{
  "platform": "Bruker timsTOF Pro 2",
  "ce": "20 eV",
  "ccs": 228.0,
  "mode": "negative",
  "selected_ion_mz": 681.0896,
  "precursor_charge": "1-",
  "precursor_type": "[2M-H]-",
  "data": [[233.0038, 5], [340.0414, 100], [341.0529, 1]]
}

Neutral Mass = 341.0489
Precursor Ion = C30H31Cl2N2O8S2-
Fragments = 340.0414 C15H15ClNO4S-, 233.0038 C9H10ClO3S-
Formula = C15H16ClNO4S
Rdbe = 8
Groups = phenol, aniline nitrogen, sulfonamide, benzene ring, aryl chloride
Smiles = CCCOc1cc(S(=O)(=O)Nc2ccccc2O)ccc1Cl
